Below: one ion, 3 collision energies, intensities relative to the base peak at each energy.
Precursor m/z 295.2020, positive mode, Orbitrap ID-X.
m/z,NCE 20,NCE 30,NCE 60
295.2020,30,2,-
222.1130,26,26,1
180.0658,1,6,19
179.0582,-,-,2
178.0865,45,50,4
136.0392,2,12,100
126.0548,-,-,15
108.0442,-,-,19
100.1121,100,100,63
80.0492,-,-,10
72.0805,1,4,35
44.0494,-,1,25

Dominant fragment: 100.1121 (C6H14N+) at low energy, 136.0392 (C7H6NO2+) at high energy.
adduct: [M+H]+
fragments: 222.1130 C12H16NO3+; 180.0658 C9H10NO3+; 178.0865 C10H12NO2+; 136.0392 C7H6NO2+; 126.0548 C6H8NO2+; 108.0442 C6H6NO+; 100.1121 C6H14N+; 80.0492 C5H6N+
formula: C16H26N2O3
smiles: CCCOc1ccc(C(=O)OCCN(CC)CC)cc1N
name: proparacaine
